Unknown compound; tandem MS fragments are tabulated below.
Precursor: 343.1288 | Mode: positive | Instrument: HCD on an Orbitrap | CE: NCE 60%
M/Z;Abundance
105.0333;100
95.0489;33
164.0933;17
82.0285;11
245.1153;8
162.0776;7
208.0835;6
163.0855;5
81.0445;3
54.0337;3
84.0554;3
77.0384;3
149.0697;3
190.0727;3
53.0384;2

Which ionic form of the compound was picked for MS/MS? [M+H]+
What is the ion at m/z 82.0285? C4H4NO+
Do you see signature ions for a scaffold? 105.0333 = benzoyl; 77.0384 = phenyl
Which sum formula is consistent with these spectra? C18H18N2O5
Unsaturation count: 11
Resolved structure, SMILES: CCOC(=O)C(Cc1ccc([N+](=O)[O-])cc1)NC(=O)c1ccccc1
